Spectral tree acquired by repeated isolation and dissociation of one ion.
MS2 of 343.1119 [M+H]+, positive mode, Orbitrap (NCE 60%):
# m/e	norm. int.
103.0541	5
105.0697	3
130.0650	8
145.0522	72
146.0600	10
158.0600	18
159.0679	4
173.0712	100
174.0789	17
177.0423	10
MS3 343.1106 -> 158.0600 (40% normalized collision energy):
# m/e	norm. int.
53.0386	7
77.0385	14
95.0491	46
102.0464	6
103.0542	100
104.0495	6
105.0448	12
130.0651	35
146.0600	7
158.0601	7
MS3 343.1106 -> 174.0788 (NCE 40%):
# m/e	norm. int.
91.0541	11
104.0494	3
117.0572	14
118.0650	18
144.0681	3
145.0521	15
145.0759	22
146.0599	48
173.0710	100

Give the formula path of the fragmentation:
C18H19N2O3S+ -(C8H11NO2S)-> C10H8NO+
C18H19N2O3S+ -(C8H9O2S)-> C10H10N2O+
Proposed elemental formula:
C18H18N2O3S
Enter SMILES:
Cc1ccc(S(=O)(=O)NCc2cncc(-c3ccco3)c2)cc1C
